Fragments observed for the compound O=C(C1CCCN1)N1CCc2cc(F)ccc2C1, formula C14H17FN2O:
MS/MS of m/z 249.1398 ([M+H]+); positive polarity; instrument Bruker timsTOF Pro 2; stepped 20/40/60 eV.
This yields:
68.050  2% "C4H6N+"
70.065  100% "C4H8N+"
123.061  3% "C8H8F+"
152.088  27% "C9H11FN+"
180.083  2% "C10H11FNO+"
249.141  28% "C14H18FN2O+"
CCS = 158.7
